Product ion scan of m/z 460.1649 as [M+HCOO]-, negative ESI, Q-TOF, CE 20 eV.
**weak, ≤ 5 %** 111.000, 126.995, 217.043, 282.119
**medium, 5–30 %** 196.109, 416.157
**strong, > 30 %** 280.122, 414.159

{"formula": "C22H26ClN3O3", "smiles": "c1(Cl)ccc(OC(C(=O)NC2CCN(CC(=O)NC)CC2)c2ccccc2)cc1", "name": "2-(4-chlorophenoxy)-N-{1-[(methylcarbamoyl)methyl]piperidin-4-yl}-2-phenylacetamide"}
